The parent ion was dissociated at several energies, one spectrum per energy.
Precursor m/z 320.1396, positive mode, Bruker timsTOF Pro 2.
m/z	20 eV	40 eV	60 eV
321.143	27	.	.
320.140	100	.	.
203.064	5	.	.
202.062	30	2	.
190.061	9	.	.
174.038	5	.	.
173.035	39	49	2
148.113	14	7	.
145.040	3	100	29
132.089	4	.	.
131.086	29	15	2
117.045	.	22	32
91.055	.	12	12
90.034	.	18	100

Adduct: [M+H]+
Fragments: 202.062 C10H8N3O2+; 173.035 C9H5N2O2+; 148.113 C10H14N+; 145.040 C8H5N2O+; 131.086 C10H11+; 117.045 C7H5N2+; 91.055 C7H7+
Formula: C19H17N3O2
Smiles: O=C(c1n[nH]c(=O)c2ccccc12)N1CCC(c2ccccc2)C1
